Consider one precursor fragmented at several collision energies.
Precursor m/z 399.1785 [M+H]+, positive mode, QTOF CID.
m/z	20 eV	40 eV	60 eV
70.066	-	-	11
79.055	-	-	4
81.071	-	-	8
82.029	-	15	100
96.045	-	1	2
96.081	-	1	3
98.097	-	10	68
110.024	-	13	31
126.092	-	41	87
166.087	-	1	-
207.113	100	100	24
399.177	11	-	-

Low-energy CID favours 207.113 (C11H15N2O2+), whereas high-energy CID favours 82.029 (C4H4NO+).
1. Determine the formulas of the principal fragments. 207.113 C11H15N2O2+; 126.092 C7H12NO+; 110.024 C5H4NO2+; 98.097 C6H12N+; 82.029 C4H4NO+; 70.066 C4H8N+
2. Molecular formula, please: C19H22N6O4
3. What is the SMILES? Cc1cc(C(=O)Nc2cnn(CC3CCCCN3C(=O)c3cc(C)no3)c2)on1
